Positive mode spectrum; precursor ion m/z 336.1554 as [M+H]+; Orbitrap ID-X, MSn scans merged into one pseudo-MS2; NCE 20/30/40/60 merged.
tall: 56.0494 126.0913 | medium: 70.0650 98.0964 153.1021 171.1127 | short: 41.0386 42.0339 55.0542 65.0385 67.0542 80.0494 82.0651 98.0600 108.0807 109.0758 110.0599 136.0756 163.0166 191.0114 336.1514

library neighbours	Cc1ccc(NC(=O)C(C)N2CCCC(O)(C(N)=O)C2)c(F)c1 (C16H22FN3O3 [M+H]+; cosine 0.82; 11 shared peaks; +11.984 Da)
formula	C16H21N3O5
precursor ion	C16H22N3O5+
fragments	171.1127 C8H15N2O2+; 153.1021 C8H13N2O+; 126.0913 C7H12NO+; 109.0758 C6H9N2+; 98.0964 C6H12N+; 70.0650 C4H8N+; 56.0494 C3H6N+; 55.0542 C4H7+
rdbe	8
smiles	CC(C(=O)Nc1ccc2c(c1)OCO2)N1CCCC(O)(C(N)=O)C1
